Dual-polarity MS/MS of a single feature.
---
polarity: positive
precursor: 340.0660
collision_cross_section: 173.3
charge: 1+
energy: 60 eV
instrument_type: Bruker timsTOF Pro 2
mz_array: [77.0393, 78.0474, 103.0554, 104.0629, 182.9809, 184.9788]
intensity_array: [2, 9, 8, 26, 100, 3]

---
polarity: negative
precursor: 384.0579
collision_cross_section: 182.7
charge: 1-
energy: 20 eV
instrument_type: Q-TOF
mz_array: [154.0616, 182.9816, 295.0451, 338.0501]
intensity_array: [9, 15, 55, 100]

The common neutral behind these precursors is 339.0587 from 340.0660 as [M+H]+, 339.0597 from 384.0579 as [M+HCOO]-.
Give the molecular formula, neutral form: C14H18BrN3O2
Which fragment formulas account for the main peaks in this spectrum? from the [M+H]+ precursor, 182.9809 C8H8Br+, 104.0629 C8H8+, 103.0554 C8H7+
Structural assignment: Cc1cc(Br)ccc1CC(=O)NC1CCN(C(N)=O)C1
